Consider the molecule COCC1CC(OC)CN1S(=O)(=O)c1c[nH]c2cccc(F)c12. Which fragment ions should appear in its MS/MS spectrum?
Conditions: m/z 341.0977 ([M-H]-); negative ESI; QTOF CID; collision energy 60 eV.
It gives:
112.0186 Th, 13 [C8H2N-] / 113.0266 Th, 51 / 133.0329 Th, 100 / 149.0279 Th, 12 [C5H9O3S-]
